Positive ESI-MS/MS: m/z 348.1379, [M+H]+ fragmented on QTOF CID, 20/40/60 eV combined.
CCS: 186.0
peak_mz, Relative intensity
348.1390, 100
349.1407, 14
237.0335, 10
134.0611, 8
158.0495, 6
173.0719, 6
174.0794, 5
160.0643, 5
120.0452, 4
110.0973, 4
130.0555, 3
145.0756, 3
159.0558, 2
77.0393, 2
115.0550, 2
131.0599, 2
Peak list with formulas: 237.0335 C10H9N2O3S+; 174.0794 C10H10N2O+; 173.0719 C10H9N2O+
Loss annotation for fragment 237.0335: C7H13N
Best-fit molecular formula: C17H21N3O3S
Key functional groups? methoxy, sulfonamide, benzene ring, pyrrolidine, pyrazole
Title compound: 6-{[1-(2-methoxyphenyl)-1H-pyrazol-4-yl]sulfonyl}-6-azaspiro[3.4]octane
Structure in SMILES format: C12(CCC1)CCN(S(=O)(=O)c1cnn(-c3ccccc3OC)c1)C2
